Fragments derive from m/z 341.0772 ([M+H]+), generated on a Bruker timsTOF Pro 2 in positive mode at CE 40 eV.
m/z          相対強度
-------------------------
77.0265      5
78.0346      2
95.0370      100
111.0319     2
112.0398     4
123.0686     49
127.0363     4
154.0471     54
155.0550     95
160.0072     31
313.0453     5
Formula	C15H14F2N2O3S
Rdbe	9
Smiles	c1(F)cc(F)c2c(c1)N(S(=O)(=O)c1ccc(OCC)nc1)CC2
